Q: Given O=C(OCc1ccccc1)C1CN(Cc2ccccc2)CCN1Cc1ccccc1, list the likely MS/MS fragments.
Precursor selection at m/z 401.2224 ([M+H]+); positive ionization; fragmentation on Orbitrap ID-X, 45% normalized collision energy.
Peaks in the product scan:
- INTENSE (>30%): 91.0539 [C7H7+]
- MODERATE (5-30%): 146.0961 [C10H12N+], 174.1150 [C11H14N2+], 218.1051 [C12H14N2O2+], 265.1700 [C18H21N2+]
- FAINT (<5%): 83.0600, 134.0963 [C9H12N+], 158.0961 [C11H12N+], 175.1230 [C11H15N2+], 181.1009
